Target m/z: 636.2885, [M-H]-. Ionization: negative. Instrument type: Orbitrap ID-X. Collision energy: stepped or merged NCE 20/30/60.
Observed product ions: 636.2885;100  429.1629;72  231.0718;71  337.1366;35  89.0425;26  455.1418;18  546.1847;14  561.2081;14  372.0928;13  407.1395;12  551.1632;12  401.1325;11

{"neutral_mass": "637.2974", "candidate_formulas": "C22H49ClFN9O5S2 (-2.0 ppm), C32H41FN7O4P (+2.5 ppm), C38H43N3O4S (-2.6 ppm), C27H48ClF4N3O5S (+2.9 ppm); 264 CHNOPSFCl formulas within 5 ppm", "formula": "C38H43N3O4S", "fragments": "429.1629 C26H25N2O2S-; 337.1366 C20H21N2OS-; 89.0425 C4H9S-", "class": "Organoheterocyclic compounds > Pyridines and derivatives > Phenylpyridines", "name": "Fiboflapon", "smiles": "CCOc1ccc(-c2ccc(Cn3c(CC(C)(C)C(=O)O)c(SC(C)(C)C)c4cc(OCc5ccc(C)cn5)ccc43)cc2)cn1"}
